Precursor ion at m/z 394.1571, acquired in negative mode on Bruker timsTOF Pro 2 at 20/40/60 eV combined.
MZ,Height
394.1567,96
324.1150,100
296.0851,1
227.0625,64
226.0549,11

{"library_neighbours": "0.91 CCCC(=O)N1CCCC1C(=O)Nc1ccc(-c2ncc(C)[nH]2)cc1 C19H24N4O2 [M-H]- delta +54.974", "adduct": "[M-H]-", "formula": "C22H22FN3O3", "fragments": "324.1150 C18H15FN3O2-; 227.0625 C13H8FN2O-; 226.0549 C13H7FN2O-", "smiles": "CC(C)C(=O)N1CCCC1C(=O)Nc1ccc2nc(-c3ccc(F)cc3)oc2c1"}
